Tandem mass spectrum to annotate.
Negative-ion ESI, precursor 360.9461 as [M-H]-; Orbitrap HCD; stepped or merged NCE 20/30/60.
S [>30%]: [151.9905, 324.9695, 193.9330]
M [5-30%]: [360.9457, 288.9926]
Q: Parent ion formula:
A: C14H9Cl4N2O-
Q: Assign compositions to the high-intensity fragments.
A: 324.9695 C14H8Cl3N2O-, 288.9926 C14H7Cl2N2O-, 193.9330 C6H3Cl3N-, 151.9905 C7H3ClNO-
Q: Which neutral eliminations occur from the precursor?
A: ClH (hydrogen chloride) to 324.9695
Q: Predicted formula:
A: C14H10Cl4N2O
Q: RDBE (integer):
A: 9
Q: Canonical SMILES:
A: c1(Cl)cc(Cl)c(NN=C(C)c2cc(Cl)ccc2O)c(Cl)c1
Q: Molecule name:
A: Mitochondrial Fusion Promoter M1
